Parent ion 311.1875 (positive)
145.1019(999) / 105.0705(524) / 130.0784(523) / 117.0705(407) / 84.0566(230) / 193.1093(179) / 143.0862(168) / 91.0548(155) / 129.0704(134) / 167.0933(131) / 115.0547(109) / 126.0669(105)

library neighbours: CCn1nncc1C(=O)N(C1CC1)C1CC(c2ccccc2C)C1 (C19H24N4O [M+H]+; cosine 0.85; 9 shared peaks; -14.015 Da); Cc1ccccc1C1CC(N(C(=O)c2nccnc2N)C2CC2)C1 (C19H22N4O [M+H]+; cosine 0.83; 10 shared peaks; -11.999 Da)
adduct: [M+H]+
neutral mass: 310.1794
formula: C18H22N4O
fragments: 145.1019 C11H13+, 130.0784 C10H10+, 117.0705 C9H9+, 105.0705 C8H9+, 84.0566 C3H6N3+
smiles: Cc1ccccc1C1CC(N(C(=O)c2cnnn2C)C2CC2)C1
name: N-cyclopropyl-1-methyl-N-[3-(2-methylphenyl)cyclobutyl]-1H-1,2,3-triazole-5-carboxamide
instrument: Bruker timsTOF Pro 2
collision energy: 40 eV
ccs: 180.9
